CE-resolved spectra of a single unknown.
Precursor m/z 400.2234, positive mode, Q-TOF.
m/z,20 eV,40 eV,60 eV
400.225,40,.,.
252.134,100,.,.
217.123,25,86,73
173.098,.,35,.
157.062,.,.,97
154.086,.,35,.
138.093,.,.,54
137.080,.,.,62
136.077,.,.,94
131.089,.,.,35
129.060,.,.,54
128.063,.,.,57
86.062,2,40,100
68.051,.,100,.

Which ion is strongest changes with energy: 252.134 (C12H18N3O3+) at the low end, 86.062 (C4H8NO+) at the high end.
{"adduct": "[M+H]+", "fragments": "252.134 C12H18N3O3+, 217.123 C14H17O2+, 173.098 C12H13O+, 154.086 C8H12NO2+, 138.093 C8H12NO+, 136.077 C8H10NO+, 129.060 C9H7N+, 128.063 C10H8+", "formula": "C22H29N3O4", "smiles": "CCc1nnc(C2CC(O)CN2C(=O)CCCOc2ccc3c(c2)CCCC3)o1"}
